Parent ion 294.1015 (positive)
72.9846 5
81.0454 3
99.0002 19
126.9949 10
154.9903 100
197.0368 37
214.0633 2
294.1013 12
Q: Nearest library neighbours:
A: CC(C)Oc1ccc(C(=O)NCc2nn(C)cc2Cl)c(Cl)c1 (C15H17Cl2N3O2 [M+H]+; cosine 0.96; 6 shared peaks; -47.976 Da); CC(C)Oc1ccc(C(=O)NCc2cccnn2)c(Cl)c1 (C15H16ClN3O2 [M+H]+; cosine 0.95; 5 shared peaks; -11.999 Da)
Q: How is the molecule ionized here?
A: [M+H]+
Q: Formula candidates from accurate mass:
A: C13H21Cl2NO2 (-2.4 ppm), C12H12F5N3 (-3.1 ppm), C14H16ClN3O2 (+3.8 ppm), C9H13F6N3O (-7.0 ppm), C9H16ClF4N3O (+8.3 ppm); 37 CHNOPSFCl formulas within 10 ppm
Q: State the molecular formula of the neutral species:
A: C14H16ClN3O2
Q: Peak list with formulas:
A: 197.0368 C10H10ClO2+, 154.9903 C7H4ClO2+, 126.9949 C6H4ClO+, 99.0002 C5H4Cl+
Q: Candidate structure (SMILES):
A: O=C(NCc1ncc[nH]1)c1ccc(OC(C)C)cc1Cl
Q: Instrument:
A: Bruker timsTOF Pro 2
Q: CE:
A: 20/40/60 eV combined
